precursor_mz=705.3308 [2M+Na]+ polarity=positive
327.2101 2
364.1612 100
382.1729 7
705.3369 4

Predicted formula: C17H22F3N3O
Peak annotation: 364.1612 C17H22F3N3NaO+
Instrument: Bruker timsTOF Pro 2
Which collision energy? 20/40/60 eV combined
CCS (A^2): 239.7
